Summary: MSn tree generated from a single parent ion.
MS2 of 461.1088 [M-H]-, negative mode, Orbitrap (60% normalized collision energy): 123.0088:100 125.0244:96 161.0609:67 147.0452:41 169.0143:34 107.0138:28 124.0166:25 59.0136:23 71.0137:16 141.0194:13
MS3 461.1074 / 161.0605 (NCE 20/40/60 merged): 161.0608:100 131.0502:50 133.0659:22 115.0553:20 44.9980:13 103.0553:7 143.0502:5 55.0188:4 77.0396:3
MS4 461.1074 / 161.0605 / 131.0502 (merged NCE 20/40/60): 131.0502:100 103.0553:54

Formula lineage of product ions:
C22H21O11-, minus C12H12O9 gives C10H9O2-, minus CH2O gives C9H7O-
{"formula": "C22H22O11", "smiles": "O=C(C=Cc1ccccc1)OCC1OC(OC(=O)c2cc(O)c(O)c(O)c2)C(O)C(O)C1O", "name": "1-O-Galloyl-6-O-cinnamoylglucose"}
